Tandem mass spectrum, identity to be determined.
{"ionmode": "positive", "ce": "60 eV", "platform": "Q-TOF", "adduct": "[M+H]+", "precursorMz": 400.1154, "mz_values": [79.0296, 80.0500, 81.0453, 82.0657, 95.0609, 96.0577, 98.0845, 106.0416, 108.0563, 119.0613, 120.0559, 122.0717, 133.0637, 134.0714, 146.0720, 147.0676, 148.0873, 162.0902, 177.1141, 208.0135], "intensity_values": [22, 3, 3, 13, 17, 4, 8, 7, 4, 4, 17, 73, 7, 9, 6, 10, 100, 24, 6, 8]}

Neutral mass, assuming [M+H]+: 400.1154 - 1.0073 = 399.1081 Da.
Mass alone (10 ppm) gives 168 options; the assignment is C17H17ClF3N5O, error +1.9 ppm, RDBE 10.
Explained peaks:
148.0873 C8H10N3+, loss of C9H8ClF3N2O
134.0714 C7H8N3+, loss of C10H10ClF3N2O
122.0717 C6H8N3+, loss of C11H10ClF3N2O
120.0559 C6H6N3+, loss of C11H12ClF3N2O
95.0609 C5H7N2+, loss of C12H11ClF3N3O
82.0657 C5H8N+, loss of C12H10ClF3N4O
79.0296 C4H3N2+, loss of C13H15ClF3N3O
Fragmentation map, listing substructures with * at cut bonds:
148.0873 *CCN(CC*)c1cnccn1
95.0609 *CN1CCN(*)CC1
79.0296 *c1cnccn1
Candidate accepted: O=C(CN1CCN(c2cnccn2)CC1)Nc1ccc(Cl)c(C(F)(F)F)c1, C17H17ClF3N5O.
